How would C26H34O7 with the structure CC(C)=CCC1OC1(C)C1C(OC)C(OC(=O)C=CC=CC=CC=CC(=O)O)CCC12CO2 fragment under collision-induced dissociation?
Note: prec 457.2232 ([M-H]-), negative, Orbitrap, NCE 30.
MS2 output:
strong (>30%): 131.049 [C9H7O-]
medium (5-30%): 175.039 [C10H7O3-] 123.081 [C8H11O-] 103.055 [C8H7-] 130.042 [C9H6O-]
weak (<5%): 149.060 [C9H9O2-] 97.065 [C6H9O-] 145.065 [C10H9O-] 71.013 [C3H3O2-] 111.045 [C6H7O2-] 121.065 [C8H9O-] 133.065 [C9H9O-]
